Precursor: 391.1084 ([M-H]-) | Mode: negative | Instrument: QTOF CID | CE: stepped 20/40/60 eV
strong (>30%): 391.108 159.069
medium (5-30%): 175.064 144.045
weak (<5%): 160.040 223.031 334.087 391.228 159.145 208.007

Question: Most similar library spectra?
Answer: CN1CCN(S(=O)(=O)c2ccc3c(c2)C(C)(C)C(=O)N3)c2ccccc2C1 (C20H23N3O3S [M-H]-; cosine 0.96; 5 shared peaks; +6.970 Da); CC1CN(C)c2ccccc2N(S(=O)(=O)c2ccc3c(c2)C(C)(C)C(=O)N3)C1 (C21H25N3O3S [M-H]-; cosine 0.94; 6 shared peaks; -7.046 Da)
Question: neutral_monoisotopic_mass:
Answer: 392.1154
Question: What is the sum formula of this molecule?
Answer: C17H20N4O5S
Question: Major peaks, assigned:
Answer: 334.087 C15H16N3O4S-, 144.045 C9H6NO-
Question: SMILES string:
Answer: Cc1nnc(C2CN(S(=O)(=O)c3ccc4c(c3)C(C)(C)C(=O)N4)CCO2)o1
